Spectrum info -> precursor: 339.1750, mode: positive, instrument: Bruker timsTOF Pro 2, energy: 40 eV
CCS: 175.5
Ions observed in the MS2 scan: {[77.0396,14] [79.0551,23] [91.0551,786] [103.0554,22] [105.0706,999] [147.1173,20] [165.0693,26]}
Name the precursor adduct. [M+H]+
Chemical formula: C17H26N2O3S
Name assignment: N-[1-(2-ethyl-2-phenylbutanoyl)pyrrolidin-3-yl]methanesulfonamide
Candidate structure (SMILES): CCC(CC)(C(=O)N1CCC(NS(C)(=O)=O)C1)c1ccccc1
